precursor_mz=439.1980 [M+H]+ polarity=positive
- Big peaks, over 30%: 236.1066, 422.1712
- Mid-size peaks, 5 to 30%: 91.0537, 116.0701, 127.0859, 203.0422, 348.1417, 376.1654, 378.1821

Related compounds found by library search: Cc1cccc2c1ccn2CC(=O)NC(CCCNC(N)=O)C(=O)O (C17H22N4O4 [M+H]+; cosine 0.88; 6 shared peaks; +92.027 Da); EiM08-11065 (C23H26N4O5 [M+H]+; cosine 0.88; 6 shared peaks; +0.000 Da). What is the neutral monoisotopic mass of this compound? 438.1903. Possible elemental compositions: C23H26N4O5 (+0.9 ppm), C23H34O4S2 (+2.0 ppm), C18H32ClF5N2S (+2.8 ppm), C22H31ClN2O5 (-3.3 ppm); 90 CHNOPSFCl formulas within 5 ppm. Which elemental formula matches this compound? C23H26N4O5. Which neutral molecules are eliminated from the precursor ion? H3N (ammonia) to 422.1712. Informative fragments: 91.0537 = benzyl/tropylium. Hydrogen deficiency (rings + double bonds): 13. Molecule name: EiM08-12174. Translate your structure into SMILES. NC(=O)NCCCC(NC(=O)Cn1ccc2ccc(OCc3ccccc3)cc21)C(=O)O. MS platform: Orbitrap ID-X. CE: NCE 20.
